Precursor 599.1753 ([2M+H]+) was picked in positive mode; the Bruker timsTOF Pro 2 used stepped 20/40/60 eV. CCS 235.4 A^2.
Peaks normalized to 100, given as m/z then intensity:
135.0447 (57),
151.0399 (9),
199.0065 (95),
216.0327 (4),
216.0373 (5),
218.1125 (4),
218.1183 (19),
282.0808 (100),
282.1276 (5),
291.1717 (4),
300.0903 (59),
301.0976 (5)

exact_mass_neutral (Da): 299.0827
Which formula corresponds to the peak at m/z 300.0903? C13H18NO5S+
What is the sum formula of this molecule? C13H17NO5S
Molecular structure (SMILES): O=S(=O)(NCC1(O)CCC1)c1ccc2c(c1)OCCO2
